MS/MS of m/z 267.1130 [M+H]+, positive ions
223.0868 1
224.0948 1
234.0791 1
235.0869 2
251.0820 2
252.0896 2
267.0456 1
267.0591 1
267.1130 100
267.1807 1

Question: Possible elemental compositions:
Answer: C16H14N2O2 (+0.7 ppm), C8H15F5N2O2 (+1.3 ppm), C11H17F3N2S (-2.7 ppm); 11 CHNOPSFCl formulas within 5 ppm
Question: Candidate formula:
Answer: C16H14N2O2
Question: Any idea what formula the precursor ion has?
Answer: C16H15N2O2+
Question: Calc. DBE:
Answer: 11
Question: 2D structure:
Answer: COc1ccc(C=C(C#N)c2cccnc2)cc1OC
Question: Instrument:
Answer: Orbitrap ID-X
Question: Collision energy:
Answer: NCE 20%
